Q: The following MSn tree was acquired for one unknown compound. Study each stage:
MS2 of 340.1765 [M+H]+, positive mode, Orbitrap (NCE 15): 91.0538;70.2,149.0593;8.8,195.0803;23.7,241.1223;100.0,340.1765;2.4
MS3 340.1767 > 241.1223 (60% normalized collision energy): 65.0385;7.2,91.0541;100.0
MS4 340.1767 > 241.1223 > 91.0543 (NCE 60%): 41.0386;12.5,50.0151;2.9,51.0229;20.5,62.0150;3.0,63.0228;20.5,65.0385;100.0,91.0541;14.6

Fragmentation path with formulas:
C18H22N5O2+ -(C2H5N5)-> C16H17O2+ -(C9H10O2)-> C7H7+
From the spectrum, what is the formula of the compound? C18H21N5O2. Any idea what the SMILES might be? CCOc1cc(CNc2nnnn2C)ccc1OCc1ccccc1.
